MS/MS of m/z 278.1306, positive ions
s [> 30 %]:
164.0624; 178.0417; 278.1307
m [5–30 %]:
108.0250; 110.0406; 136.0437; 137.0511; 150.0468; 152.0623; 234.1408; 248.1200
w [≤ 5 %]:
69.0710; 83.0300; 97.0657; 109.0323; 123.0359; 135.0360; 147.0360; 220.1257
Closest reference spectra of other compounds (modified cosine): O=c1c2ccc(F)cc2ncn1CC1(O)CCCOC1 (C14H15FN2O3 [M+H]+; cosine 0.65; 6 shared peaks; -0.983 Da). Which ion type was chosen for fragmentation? [M+H]+. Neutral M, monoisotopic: 277.1227. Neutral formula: C14H16FN3O2. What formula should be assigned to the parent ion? C14H17FN3O2+. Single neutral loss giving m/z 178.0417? C6H12O. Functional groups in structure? amide, benzene ring, imidazole, aryl fluoride. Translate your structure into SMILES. CC(C)C1(C(=O)Nc2nc3ccc(F)cc3[nH]2)COC1. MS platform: Bruker timsTOF Pro 2. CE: stepped 20/40/60 eV. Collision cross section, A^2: 168.1.
